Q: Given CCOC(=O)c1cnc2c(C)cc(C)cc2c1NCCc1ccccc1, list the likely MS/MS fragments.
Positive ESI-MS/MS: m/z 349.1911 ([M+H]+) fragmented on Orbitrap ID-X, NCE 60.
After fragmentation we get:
-----
79.0541 = 11 "C6H7+";
91.0540 = 67 "C7H7+";
103.0541 = 7 "C8H7+";
105.0697 = 100 "C8H9+";
156.0806 = 8 "C11H10N+";
167.0855 = 15;
173.1075 = 7 "C11H13N2+";
185.1074 = 49 "C12H13N2+";
197.1073 = 13 "C13H13N2+";
199.0865 = 42 "C12H11N2O+";
212.0945 = 47 "C13H12N2O+";
217.0972 = 9 "C12H13N2O2+";
229.0973 = 22 "C13H13N2O2+";
258.1276 = 18 "C19H16N+";
273.1389 = 24 "C19H17N2+";
275.1545 = 10 "C19H19N2+";
277.1702 = 13 "C19H21N2+";
285.1388 = 27 "C20H17N2+";
303.1493 = 41 "C20H19N2O+";
321.1596 = 10 "C20H21N2O2+"
-----
